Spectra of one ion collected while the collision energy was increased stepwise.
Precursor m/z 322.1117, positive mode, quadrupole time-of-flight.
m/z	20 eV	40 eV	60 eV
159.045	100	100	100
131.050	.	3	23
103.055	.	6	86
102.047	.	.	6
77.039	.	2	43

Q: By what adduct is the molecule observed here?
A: [M+H]+
Q: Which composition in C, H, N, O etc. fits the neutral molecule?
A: C16H19NO4S
Q: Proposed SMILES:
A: Cc1oc2ccccc2c1C(=O)N(CCS(C)(=O)=O)C1CC1
Q: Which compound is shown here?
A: N-cyclopropyl-N-(2-methanesulfonylethyl)-2-methyl-1-benzofuran-3-carboxamide
